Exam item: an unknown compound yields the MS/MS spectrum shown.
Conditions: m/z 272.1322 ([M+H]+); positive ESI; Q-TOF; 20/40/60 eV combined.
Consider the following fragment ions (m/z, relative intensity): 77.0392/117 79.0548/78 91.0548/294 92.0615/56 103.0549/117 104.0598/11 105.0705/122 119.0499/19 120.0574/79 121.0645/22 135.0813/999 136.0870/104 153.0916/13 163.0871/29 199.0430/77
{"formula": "C13H21NO3S", "groups": "methoxy; sulfonamide; benzene ring", "smiles": "c1(C)cc(C)c(OC)cc1S(=O)(=O)NCC(C)C"}
